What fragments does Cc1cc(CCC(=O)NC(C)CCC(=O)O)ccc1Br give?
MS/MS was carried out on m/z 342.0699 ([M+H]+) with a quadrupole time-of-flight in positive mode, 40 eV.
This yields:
mz_values = [100.0763, 101.0606, 117.0707, 118.0783, 182.9809, 196.9966]
intensity_values = [1.00, 0.21, 0.05, 0.30, 0.45, 0.18]
Ion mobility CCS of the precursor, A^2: 169.5
